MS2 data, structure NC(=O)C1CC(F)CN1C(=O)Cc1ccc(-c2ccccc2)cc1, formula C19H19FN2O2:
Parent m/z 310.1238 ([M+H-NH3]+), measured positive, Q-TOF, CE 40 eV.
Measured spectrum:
68.0500 <0.11> 88.0559 <1.00> 152.0640 <0.02> 165.0722 <0.03> 167.0864 <0.83>
